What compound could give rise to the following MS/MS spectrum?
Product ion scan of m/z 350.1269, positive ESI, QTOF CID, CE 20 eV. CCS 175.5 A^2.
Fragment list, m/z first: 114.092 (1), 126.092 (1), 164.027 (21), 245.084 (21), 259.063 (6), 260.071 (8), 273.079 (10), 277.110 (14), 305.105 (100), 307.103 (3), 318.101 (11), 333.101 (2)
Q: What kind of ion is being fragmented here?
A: [M+H]+
Q: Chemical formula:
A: C17H20ClN3O3
Q: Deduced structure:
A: COCC1(C(N)=O)CCCN1C(=O)Cn1ccc2ccc(Cl)cc21
